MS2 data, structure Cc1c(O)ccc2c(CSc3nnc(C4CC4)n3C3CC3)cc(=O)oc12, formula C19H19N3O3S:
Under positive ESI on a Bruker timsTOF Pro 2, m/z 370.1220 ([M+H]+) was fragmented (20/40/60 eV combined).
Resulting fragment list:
148.0883(0.07)(C8H10N3+) 161.0601(0.10)(C10H9O2+) 165.0377(0.06)(C9H9OS+) 166.0442(0.31)(C7H8N3S+) 180.0604(0.08)(C8H10N3S+) 193.0326(0.07)(C10H9O2S+) 221.0272(0.08)(C11H9O3S+) 370.1228(1.00)(C19H20N3O3S+)
Ion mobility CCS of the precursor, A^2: 180.6
